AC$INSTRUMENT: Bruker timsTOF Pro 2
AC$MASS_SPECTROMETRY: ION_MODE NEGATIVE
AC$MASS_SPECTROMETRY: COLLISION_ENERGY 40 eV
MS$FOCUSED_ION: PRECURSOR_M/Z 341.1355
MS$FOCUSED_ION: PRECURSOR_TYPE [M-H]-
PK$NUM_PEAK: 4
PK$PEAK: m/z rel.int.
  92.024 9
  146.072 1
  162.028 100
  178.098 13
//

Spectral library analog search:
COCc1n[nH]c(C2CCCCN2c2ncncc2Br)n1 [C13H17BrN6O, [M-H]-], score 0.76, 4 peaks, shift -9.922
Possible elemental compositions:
C10H19N10O2P (-0.7 ppm), C9H23FN8OS2 (+2.2 ppm), C14H17F3N6O (+3.5 ppm), C14H25F3N2S2 (+4.8 ppm), C12H26N2O7S (-9.6 ppm); 62 CHNOPSFCl formulas within 10 ppm
Formula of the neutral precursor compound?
C14H17F3N6O
Major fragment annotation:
178.098 C9H12N3O-; 162.028 C5H3F3N3-; 92.024 C4H2N3-
Candidate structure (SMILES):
COCc1n[nH]c(C2CCCCN2c2nccc(C(F)(F)F)n2)n1
